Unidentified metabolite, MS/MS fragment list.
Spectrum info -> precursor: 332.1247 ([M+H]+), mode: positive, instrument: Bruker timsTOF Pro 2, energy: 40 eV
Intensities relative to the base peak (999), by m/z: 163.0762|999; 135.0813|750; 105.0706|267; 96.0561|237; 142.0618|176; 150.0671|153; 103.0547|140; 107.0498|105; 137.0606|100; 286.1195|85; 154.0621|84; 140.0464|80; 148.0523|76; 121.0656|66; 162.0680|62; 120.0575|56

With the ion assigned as [M+H]+, the free molecule has mass 332.1247 - 1.0073 = 331.1174.
The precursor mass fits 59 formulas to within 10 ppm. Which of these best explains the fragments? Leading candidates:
C13H18FN3O6 -1.6 ppm, 100%
C16H17N3O5 +1.8 ppm, 100%
C11H18ClN7O3 +4.4 ppm, 100%
C10H18N7O4P +4.9 ppm, 100%
C14H14FN7O2 -5.7 ppm, 100%
Tied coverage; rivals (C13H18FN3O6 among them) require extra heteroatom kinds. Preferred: C16H17N3O5, +1.8 ppm, RDBE 10.
The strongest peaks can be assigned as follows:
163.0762 C10H11O2+, loss of C6H7N3O3
142.0618 C5H8N3O2+, loss of C11H10O3
135.0813 C9H11O+, loss of C7H7N3O4
105.0706 C8H9+, loss of C8H9N3O5
96.0561 C4H6N3+, loss of C12H12O5
Fragment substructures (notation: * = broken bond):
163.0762 *C1COc2ccc(OC)cc2C1
142.0618 *Nc1cnn(CC(=O)O)c1
135.0813 *c1ccc2c(c1)CC(*)CO2
96.0561 *Cn1cc(N*)cn1
The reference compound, COc1ccc2c(c1)CC(C(=O)Nc1cnn(CC(=O)O)c1)CO2, has the formula C16H17N3O5.
Positional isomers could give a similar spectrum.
